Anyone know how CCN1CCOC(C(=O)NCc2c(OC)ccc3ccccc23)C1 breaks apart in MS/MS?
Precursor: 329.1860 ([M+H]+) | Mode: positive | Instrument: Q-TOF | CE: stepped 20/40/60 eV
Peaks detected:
# big peaks
141.071 [C11H9+] 171.081 [C12H11O+] 329.187 [C19H25N2O3+]
# mid-size peaks
114.092 [C6H12NO+] 115.055 [C9H7+] 143.085 [C11H11+]
# small peaks
84.081 [C5H10N+] 128.063 [C10H8+]
